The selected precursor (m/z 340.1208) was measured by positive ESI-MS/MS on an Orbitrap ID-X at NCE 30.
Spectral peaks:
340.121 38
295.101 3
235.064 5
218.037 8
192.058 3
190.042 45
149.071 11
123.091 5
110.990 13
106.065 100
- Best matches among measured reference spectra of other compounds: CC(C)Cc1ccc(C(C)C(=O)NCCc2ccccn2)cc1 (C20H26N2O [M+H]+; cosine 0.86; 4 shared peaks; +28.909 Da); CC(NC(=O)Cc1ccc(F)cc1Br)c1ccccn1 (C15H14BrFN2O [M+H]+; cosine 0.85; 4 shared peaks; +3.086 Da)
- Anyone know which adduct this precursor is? [M+H]+
- Formula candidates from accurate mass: C19H18ClN3O (-0.9 ppm), C7H20F3N7OS2 (+3.7 ppm), C8H20ClF2N5O5 (+4.2 ppm), C20H13N5O (+4.5 ppm), C13H22FNO6S (-4.9 ppm); 31 CHNOPSFCl formulas within 5 ppm
- Predicted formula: C19H18ClN3O
- Annotated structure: CC(NC(=O)Cc1cccn1-c1cccc(Cl)c1)c1cccnc1
